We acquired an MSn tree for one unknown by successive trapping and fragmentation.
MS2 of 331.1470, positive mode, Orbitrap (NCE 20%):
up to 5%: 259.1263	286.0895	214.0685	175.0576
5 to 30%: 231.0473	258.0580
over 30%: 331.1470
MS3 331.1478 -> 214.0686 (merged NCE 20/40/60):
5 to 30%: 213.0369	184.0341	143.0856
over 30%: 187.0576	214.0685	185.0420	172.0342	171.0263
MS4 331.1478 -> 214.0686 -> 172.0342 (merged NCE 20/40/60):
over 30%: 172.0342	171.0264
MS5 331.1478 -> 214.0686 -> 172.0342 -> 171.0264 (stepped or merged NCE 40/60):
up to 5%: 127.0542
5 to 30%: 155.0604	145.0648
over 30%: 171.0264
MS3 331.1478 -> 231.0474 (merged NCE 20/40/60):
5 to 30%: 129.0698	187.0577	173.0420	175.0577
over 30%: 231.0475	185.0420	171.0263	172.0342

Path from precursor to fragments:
C18H23N2O2S+ -(C5H11NO2)-> C13H12NS+ -(C2H4N)-> C11H8S+ -(H)-> C11H7S+
C18H23N2O2S+ -(C5H12N2)-> C13H11O2S+
Which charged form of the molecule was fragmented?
[M+H]+
State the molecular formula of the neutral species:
C18H22N2O2S
Inferred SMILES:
CCOC(=O)C(C#N)(CCN(C)C)c1csc2ccc(C)cc12
Record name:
ethyl 2-cyano-4-(dimethylamino)-2-(5-methyl-1-benzothien-3-yl)butanoate
